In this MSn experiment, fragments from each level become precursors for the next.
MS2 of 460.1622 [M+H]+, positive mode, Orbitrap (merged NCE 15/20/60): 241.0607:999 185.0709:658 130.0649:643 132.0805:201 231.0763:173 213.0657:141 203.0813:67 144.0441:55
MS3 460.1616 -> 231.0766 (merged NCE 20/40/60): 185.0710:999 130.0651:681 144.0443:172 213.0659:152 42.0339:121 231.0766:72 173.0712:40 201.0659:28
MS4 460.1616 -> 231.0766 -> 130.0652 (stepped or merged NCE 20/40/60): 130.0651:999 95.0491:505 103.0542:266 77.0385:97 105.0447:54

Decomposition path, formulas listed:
C24H22N5O5+ -(C12H11N3O2)-> C12H11N2O3+ -(C3H3NO3)-> C9H8N+
formula: C24H21N5O5
smiles: CC1(c2cccc(CNC(=O)CN3C(=O)Cn4c(cc5ccccc54)C3=O)c2)NC(=O)NC1=O
